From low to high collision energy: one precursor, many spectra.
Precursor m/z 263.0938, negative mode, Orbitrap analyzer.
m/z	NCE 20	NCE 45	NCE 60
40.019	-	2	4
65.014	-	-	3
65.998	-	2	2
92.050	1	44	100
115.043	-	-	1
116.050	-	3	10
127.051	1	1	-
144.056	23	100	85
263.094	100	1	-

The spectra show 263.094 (C15H11N4O-) as the strongest signal at low energy, with 92.050 (C6H6N-) taking its place at high energy.
Q: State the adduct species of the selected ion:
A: [M-H]-
Q: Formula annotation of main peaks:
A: 144.056 C8H6N3-, 92.050 C6H6N-
Q: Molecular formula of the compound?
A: C15H12N4O
Q: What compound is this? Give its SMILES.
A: O=C(Nc1ccccc1)c1cn[nH]c1-c1ccccn1
